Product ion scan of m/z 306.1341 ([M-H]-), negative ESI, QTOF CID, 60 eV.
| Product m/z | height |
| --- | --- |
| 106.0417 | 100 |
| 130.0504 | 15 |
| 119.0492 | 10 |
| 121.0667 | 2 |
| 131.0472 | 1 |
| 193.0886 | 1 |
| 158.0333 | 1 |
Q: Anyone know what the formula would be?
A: C16H21NO5
Q: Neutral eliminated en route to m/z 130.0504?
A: C11H12O2
Q: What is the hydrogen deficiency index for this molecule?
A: 7
Q: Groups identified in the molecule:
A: carboxylic acid, amide, methoxy, benzene ring, morpholine
Q: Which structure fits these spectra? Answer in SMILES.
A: COc1ccc(CCCC(=O)N2CCOCC2C(=O)O)cc1
